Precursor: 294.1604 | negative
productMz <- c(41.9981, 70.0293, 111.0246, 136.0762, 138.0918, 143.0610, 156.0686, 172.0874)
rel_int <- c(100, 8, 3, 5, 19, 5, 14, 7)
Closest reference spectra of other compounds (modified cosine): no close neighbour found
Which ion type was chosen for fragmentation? [M-H]-
What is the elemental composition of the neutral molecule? C18H21N3O
Please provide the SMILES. O=C(NCc1ccc(-c2cnc[nH]2)cc1)C1CC12CCCC2
Instrument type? Orbitrap ID-X
Collision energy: NCE 60
